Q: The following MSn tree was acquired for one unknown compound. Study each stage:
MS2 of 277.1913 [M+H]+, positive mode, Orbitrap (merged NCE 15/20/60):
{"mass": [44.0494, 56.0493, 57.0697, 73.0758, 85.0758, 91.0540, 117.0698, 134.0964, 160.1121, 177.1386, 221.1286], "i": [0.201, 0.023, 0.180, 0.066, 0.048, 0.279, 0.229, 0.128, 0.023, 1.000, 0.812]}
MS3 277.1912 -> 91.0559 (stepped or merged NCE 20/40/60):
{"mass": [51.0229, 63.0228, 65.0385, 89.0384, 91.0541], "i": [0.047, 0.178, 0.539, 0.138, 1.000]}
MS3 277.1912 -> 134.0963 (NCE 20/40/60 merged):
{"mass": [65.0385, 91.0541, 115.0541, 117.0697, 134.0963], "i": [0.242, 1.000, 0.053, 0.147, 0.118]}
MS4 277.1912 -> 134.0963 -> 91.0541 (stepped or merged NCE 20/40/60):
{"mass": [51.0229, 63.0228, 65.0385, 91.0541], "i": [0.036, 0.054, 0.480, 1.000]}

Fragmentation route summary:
C16H25N2O2+ -(C7H13NO2)-> C9H12N+ -(C2H5N)-> C7H7+
{"formula": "C16H24N2O2", "smiles": "c1ccc(CC2CN(C(=O)OC(C)(C)C)CCN2)cc1", "name": "1-BOC-3-BENZYLPIPERAZINE"}
